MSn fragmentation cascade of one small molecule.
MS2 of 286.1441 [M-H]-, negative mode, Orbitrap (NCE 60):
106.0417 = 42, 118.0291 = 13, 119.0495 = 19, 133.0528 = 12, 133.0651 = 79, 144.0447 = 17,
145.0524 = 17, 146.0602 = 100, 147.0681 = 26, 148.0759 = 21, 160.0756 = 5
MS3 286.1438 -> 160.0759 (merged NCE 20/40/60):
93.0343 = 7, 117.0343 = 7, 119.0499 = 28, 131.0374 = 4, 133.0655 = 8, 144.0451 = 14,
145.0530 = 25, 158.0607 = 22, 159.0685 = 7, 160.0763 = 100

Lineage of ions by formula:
C17H20NO3- -(C7H10O2)-> C10H10NO-
formula	C17H21NO3
smiles	CC(NCCc1ccc(O)cc1)C(O)c1ccc(O)cc1
name	ritodrine
